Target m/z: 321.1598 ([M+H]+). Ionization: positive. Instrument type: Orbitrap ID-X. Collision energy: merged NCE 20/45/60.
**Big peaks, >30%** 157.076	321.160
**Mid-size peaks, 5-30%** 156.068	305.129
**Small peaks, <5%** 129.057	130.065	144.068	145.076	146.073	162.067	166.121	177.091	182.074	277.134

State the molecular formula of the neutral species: C20H20N2O2
SMILES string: COc1cc2c(cc1OC)CN(c1ccnc3ccccc13)CC2
Which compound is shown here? 4-(6,7-dimethoxy-1,2,3,4-tetrahydroisoquinolin-2-yl)quinoline
